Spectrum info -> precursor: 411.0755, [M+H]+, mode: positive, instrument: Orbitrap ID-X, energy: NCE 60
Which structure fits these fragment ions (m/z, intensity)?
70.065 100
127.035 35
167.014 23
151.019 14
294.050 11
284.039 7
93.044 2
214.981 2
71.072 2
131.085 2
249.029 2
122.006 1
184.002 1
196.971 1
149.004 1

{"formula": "C17H16F2N4O2S2", "groups": "sulfonamide; thioether; benzene ring; pyridine; pyrrolidine; aryl fluoride", "name": "1-[(3-{[(3,5-DIFLUOROPHENYL)METHYL]SULFANYL}-[1,2,4]TRIAZOLO[4,3-A]PYRIDIN-8-YL)SULFONYL]PYRROLIDINE", "smiles": "O=S(=O)(c1cccn2c(SCc3cc(F)cc(F)c3)nnc12)N1CCCC1"}
